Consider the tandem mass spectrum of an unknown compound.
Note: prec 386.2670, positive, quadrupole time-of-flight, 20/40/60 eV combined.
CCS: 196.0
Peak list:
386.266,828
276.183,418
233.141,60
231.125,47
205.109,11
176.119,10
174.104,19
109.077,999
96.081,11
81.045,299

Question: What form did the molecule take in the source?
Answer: [M+H]+
Question: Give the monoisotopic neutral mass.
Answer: 385.2590
Question: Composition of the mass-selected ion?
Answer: C20H32N7O+
Question: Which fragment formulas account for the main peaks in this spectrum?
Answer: 276.183 C14H22N5O+, 233.141 C12H17N4O+, 231.125 C12H15N4O+, 109.077 C6H9N2+, 81.045 C4H5N2+
Question: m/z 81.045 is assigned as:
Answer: C4H5N2+
Question: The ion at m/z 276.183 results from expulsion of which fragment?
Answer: C6H10N2
Question: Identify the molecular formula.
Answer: C20H31N7O
Question: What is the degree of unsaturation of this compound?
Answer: 9
Question: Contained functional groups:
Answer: amide, tertiary amine, aniline nitrogen, pyrrolidine, pyrazole, pyrimidine
Question: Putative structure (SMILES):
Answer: CCn1cc(CN(C)C(=O)c2nc(C)c(C)c(N3CCC(N(C)C)C3)n2)cn1
